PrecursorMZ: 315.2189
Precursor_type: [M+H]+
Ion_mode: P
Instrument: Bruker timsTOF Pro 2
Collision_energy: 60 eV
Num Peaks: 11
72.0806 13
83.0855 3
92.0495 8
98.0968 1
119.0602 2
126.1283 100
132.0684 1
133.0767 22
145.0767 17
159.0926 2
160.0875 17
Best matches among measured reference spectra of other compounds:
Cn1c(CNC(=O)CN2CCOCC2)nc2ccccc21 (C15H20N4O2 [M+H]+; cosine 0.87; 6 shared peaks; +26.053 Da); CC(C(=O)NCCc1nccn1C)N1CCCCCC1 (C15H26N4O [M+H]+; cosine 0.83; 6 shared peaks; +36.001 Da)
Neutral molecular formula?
C18H26N4O
Anyone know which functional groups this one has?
amide; tertiary amine; benzene ring; imidazole
What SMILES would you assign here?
CC(C(=O)NCc1nc2ccccc2n1C)N1CCCCCC1
